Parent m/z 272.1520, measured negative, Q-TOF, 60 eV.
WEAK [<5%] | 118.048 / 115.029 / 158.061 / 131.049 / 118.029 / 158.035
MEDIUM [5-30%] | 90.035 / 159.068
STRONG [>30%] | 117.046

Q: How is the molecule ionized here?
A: [M-H]-
Q: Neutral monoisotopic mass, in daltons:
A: 273.1590
Q: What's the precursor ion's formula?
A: C14H18N5O-
Q: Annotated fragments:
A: 159.068 C8H7N4-; 117.046 C7H5N2-; 90.035 C6H4N-
Q: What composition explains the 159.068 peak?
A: C8H7N4-
Q: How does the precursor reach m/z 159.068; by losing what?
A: C6H11NO
Q: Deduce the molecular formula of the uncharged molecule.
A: C14H19N5O
Q: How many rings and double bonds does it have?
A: 8
Q: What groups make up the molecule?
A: amide; primary amine; benzene ring
Q: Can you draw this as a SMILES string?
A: CC(C)CC(N)C(=O)Nc1ccc(-n2cncn2)cc1
